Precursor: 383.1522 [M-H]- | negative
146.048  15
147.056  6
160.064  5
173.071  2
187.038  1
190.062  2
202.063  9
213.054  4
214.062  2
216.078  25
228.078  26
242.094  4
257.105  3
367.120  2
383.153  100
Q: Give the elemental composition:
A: C20H21FN4O3
Q: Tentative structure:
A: COc1cc(F)ccc1N1CCN(C(=O)c2ccc3[nH]c(=O)n(C)c3c2)CC1
Q: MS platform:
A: Bruker timsTOF Pro 2
Q: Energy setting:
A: stepped 20/40/60 eV
Q: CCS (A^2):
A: 203.0
